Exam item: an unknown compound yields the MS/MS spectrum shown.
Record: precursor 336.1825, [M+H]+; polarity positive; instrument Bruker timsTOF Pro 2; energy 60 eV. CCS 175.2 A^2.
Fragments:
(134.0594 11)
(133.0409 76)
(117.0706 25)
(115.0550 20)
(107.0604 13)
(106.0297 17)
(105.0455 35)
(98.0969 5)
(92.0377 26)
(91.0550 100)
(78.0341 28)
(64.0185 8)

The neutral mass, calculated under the [M+H]+ assumption, is 336.1825 - 1.0073 = 335.1752 Da.
Candidates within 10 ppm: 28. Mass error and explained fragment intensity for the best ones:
C16H22FN5O2 -1.6 ppm, 100%
C19H21N5O +1.8 ppm, 100%
C17H26N3O2P -3.1 ppm, 100%
C18H26ClN3O -3.6 ppm, 100%
C16H25N5OS -8.2 ppm, 100%
Result: C19H21N5O (+1.8 ppm, RDBE 12). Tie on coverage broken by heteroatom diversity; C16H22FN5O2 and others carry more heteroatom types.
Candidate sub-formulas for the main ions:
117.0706 C9H9+, loss of C10H13N5O
115.0550 C9H7+, loss of C10H15N5O
98.0969 C6H12N+, loss of C13H10N4O
91.0550 C7H7+, loss of C12H15N5O; benzyl/tropylium
78.0341 C5H4N+, loss of C14H18N4O
64.0185 C4H2N+, loss of C15H20N4O
Which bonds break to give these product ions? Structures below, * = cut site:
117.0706 *C(*)CCc1ccccc1
115.0550 *C(*)CCc1ccccc1
98.0969 *CCC1CCCN1*
91.0550 *Cc1ccccc1
The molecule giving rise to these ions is Cn1nnc2cc(C(=O)N3CCCC3CCc3ccccc3)cnc21 (C19H21N5O).
